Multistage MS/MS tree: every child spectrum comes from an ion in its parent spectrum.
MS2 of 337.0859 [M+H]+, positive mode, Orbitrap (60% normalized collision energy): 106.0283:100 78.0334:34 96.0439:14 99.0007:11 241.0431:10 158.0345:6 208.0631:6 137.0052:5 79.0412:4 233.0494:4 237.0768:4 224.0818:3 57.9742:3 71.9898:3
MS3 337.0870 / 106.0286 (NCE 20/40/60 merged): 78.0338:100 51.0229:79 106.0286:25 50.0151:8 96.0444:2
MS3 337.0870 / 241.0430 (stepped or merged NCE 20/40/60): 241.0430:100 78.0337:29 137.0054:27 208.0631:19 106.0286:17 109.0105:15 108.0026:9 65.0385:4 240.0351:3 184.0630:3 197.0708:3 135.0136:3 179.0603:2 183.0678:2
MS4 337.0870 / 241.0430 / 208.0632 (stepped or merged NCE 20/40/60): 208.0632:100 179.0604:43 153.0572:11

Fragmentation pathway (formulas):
C16H13N6OS+, minus C10H9N5S gives C6H4NO+
- Predicted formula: C16H12N6OS
- Structure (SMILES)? Cc1nnc2sc(-c3cccc(NC(=O)c4cccnc4)c3)nn12
